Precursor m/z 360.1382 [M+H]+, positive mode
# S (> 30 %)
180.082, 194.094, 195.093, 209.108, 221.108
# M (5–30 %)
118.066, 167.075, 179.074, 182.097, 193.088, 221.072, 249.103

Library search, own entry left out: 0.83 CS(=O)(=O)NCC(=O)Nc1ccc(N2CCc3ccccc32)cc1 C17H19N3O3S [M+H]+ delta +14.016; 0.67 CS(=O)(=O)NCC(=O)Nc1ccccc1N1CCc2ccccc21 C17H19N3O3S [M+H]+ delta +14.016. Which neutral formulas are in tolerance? C18H21N3O3S (+1.6 ppm), C15H28ClF2NS2 (-2.9 ppm), C15H25N3O3S2 (-7.8 ppm); 80 CHNOPSFCl formulas within 10 ppm. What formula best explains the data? C18H21N3O3S. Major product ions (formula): 221.108 C15H13N2+, 209.108 C14H13N2+, 180.082 C13H10N+. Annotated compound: N-[4-(2,3-dihydro-1H-indol-1-yl)phenyl]-2-methanesulfonamidopropanamide. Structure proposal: S(C)(=O)(=O)NC(C)C(=O)Nc1ccc(N2CCc3ccccc32)cc1. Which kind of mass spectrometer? Bruker timsTOF Pro 2. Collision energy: 60 eV. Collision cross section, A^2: 192.0.
